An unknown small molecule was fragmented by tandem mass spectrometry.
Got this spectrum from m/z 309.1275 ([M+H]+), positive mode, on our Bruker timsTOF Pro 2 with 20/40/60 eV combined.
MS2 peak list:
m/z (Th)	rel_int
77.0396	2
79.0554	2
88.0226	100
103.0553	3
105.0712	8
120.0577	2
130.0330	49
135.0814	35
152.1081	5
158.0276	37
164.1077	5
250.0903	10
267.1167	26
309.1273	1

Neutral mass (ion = [M+H]+): 309.1275 - 1.0073 = 308.1202 Da.
The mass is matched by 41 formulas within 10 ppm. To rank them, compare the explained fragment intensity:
C12H21FN2O4S -1.2 ppm, 100%
C15H20N2O3S +2.5 ppm, 100%
C9H21N6O2PS +5.8 ppm, 100%
C8H17FN8O2S +7.5 ppm, 100%
Rather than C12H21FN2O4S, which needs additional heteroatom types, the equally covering C15H20N2O3S is selected (+2.5 ppm, RDBE 7).
Subformula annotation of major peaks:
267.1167 C13H19N2O2S+, loss of ketene (C2H2O)
158.0276 C6H8NO2S+, loss of C9H13NO
135.0814 C9H11O+, loss of C6H10N2O2S
130.0330 C5H8NOS+, loss of C10H13NO2
88.0226 C3H6NS+, loss of C12H15NO3
Parts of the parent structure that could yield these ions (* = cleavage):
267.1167 *N1CSCC1C(=O)NCCc1ccc(OC)cc1
158.0276 *C(=O)C1CSCN1C(C)=O
135.0814 *CCc1ccc(OC)cc1
130.0330 *C1CSCN1C(C)=O
Assigned: 3-acetyl-N-[2-(4-methoxyphenyl)ethyl]-1,3-thiazolidine-4-carboxamide / C15H20N2O3S / COc1ccc(CCNC(=O)C2CSCN2C(C)=O)cc1
